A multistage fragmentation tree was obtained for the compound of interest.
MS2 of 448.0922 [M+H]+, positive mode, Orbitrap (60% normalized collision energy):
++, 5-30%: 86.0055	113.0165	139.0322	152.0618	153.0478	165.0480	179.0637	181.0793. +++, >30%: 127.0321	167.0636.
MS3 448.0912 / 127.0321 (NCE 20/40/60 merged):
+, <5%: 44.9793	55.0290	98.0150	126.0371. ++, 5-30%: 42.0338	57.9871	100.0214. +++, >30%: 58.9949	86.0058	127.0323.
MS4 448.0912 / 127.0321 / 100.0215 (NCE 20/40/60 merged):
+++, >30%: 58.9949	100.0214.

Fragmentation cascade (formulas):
C21H23ClN3O2S2+, minus C16H16ClNO2S gives C5H7N2S+, minus CHN gives C4H6NS+
What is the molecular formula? C21H22ClN3O2S2. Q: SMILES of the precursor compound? O=S(=O)(NCC1CCCN(c2nccs2)C1)c1cccc(-c2ccc(Cl)cc2)c1.
